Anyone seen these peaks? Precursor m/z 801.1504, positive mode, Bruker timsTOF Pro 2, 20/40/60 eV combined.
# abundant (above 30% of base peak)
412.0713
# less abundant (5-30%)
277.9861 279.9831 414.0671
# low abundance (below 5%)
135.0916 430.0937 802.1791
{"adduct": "[2M+Na]+", "neutral_mass": "389.0810", "formula": "C18H17Cl2N5O", "fragments": "277.9861 C10H7Cl2N3NaO+; 135.0916 C8H11N2+", "smiles": "Cn1ncc2c1CCCC2Nc1cnn(-c2ccc(Cl)cc2)c(=O)c1Cl"}
